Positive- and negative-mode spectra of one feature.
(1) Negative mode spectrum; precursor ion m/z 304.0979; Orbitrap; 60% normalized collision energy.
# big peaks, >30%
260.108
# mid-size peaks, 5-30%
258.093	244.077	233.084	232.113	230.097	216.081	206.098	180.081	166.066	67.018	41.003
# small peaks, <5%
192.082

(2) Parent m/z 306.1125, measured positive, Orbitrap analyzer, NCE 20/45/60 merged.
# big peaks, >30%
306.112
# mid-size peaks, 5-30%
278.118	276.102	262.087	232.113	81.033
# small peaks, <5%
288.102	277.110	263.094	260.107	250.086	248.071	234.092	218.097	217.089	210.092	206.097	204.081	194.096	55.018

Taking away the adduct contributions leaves 305.1052 from 304.0979 as [M-H]-, 305.1052 from 306.1125 as [M+H]+.
- Deduce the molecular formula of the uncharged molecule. C19H15NO3
- Which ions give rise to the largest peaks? from the [M-H]- precursor, 260.108 C18H14NO-; 244.077 C17H10NO-; 230.097 C17H12N-; 216.081 C16H10N-; 206.098 C15H12N-
- Proposed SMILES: O=C(O)c1c2c(nc3ccccc13)C(=Cc1ccco1)CCC2
